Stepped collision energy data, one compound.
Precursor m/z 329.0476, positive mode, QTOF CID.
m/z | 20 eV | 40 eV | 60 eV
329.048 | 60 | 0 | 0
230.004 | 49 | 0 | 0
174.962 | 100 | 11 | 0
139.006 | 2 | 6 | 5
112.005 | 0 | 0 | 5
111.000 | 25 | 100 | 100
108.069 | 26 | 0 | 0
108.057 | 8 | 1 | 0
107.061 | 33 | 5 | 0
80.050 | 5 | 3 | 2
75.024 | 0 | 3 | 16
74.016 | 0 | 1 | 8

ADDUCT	[M+H]+
FORMULA	C12H13ClN4O3S
SMILES	O=S(=O)(c1cccc(Cl)c1)N1CC(n2cc(CO)nn2)C1
NAME	{1-[1-(3-chlorobenzenesulfonyl)azetidin-3-yl]-1H-1,2,3-triazol-4-yl}methanol
